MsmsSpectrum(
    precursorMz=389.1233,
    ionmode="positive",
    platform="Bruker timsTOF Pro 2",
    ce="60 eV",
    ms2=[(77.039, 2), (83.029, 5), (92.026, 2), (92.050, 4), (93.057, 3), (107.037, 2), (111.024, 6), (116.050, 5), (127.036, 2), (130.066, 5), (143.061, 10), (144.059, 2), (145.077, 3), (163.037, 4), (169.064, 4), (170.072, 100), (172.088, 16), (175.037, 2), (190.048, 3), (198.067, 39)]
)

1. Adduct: [M+H]+
2. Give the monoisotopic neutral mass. 388.1147
3. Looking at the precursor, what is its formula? C19H16F3N4O2+
4. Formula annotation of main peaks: 170.072 C10H8N3+; 92.050 C6H6N+
5. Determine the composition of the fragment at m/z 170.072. C10H8N3+
6. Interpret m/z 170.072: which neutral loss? C9H8F3NO2
7. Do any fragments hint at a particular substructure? 77.039 = phenyl
8. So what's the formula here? C19H15F3N4O2
9. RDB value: 13
10. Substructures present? amide, aniline nitrogen, benzene ring, pyrimidine, trifluoromethyl
11. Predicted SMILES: O=C(Nc1cccc(OCC(F)(F)F)c1)c1ccc(Nc2ncccn2)cc1
